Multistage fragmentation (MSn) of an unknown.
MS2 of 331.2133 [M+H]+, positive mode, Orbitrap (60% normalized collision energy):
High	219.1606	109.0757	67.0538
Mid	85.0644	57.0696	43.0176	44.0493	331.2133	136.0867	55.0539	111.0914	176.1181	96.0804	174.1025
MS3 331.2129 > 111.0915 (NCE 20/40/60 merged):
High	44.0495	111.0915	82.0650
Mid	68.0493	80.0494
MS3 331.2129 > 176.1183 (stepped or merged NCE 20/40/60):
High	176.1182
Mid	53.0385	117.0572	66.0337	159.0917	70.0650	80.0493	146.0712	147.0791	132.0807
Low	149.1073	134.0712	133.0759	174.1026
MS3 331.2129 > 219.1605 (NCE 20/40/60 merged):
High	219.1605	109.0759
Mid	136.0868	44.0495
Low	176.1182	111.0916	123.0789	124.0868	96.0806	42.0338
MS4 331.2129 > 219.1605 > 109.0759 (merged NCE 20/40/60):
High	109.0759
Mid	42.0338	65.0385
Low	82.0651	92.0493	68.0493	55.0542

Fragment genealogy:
C18H27N4O2+ -(C12H16N2O2)-> C6H11N2+
C18H27N4O2+ -(C8H13NO2)-> C10H14N3+
C18H27N4O2+ -(C6H8O2)-> C12H19N4+ -(C6H10N2)-> C6H9N2+
- Molecular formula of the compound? C18H26N4O2
- Canonical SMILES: Cc1ncnc(N2CC3CN(C(=O)C4CCOCC4)CC3C2)c1C
